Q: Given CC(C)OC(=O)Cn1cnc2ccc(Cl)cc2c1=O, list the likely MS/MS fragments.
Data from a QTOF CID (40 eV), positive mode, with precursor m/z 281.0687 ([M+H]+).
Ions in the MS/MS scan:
mz	abundance	ion
126.0110	5
138.0110	3
154.0060	8
163.0060	6	C8H4ClN2+
163.9902	5	C8H3ClNO+
165.0218	3	C8H6ClN2+
166.0056	7
181.0169	100	C8H6ClN2O+
182.0009	17
184.0045	8	C10H2NO3+
195.0319	3	C9H8ClN2O+
239.0224	26	C10H8ClN2O3+
Collision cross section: 165.3
